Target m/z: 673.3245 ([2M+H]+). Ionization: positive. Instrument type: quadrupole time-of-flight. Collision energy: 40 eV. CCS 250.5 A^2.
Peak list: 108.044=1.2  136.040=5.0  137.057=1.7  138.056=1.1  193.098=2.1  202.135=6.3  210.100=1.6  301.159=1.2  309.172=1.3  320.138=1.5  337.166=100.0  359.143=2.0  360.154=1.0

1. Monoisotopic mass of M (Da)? 336.1586
2. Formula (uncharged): C19H20N4O2
3. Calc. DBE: 12
4. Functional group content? amide; aniline nitrogen; nitrile; benzene ring
5. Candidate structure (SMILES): O=C(c1conc1C1CC1)N1CCCN(c2ccccc2C#N)CC1
